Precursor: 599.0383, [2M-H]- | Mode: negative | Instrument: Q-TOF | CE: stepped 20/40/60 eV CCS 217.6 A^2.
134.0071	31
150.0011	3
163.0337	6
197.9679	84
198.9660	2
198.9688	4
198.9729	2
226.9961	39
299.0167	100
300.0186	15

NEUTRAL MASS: 300.0238
FORMULA: C11H12N2O4S2
PRECURSOR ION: C22H23N4O8S4-
GROUPS: carboxylic acid; sulfonamide; pyridine; thiophene
SMILES: CC(C(=O)O)N(C)S(=O)(=O)c1cnc2ccsc2c1
